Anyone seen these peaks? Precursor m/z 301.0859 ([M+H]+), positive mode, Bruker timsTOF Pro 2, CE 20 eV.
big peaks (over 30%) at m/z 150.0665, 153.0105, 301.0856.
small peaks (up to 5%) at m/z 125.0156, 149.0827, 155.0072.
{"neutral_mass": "300.0778", "candidate_formulas": "C20H12O3 (-0.1 ppm), C15H13ClN4O (+2.8 ppm), C14H18Cl2N2O (-3.3 ppm), C15H21ClS2 (+4.3 ppm), C12H23Cl2O2P (-8.8 ppm); 57 CHNOPSFCl formulas within 10 ppm", "formula": "C15H13ClN4O", "groups": "benzene ring, pyridine, pyrazole, aryl chloride", "smiles": "Cc1cc(Cl)ccc1C(=O)N=c1ccnc2n(C)[nH]cc1-2"}
